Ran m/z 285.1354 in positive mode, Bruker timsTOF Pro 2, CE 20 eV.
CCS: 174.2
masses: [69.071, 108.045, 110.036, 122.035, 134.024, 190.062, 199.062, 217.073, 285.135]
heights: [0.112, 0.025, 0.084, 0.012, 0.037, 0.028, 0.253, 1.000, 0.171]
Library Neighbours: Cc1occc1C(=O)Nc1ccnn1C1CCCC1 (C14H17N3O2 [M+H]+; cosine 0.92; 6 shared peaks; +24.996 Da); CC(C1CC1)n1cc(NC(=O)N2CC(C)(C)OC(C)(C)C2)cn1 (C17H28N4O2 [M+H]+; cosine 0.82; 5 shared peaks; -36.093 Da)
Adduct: [M+H]+
Neutral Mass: 284.1273
Candidate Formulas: C15H16N4O2 (+2.8 ppm), C10H17ClN8 (+5.8 ppm), C10H16F4N4O (+7.4 ppm), C12H26ClO3P (-9.5 ppm); 26 CHNOPSFCl formulas within 10 ppm
Formula: C15H16N4O2
Fragments: 217.073 C10H9N4O2+, 199.062 C10H7N4O+, 134.024 C7H4NO2+, 110.036 C4H4N3O+, 69.071 C5H9+
Groups: amide; nitrile; furan; pyrazole
Smiles: Cc1oc(C#N)cc1C(=O)Nc1ccnn1C(C)C1CC1
Name: 5-cyano-N-[1-(1-cyclopropylethyl)-1H-pyrazol-5-yl]-2-methylfuran-3-carboxamide
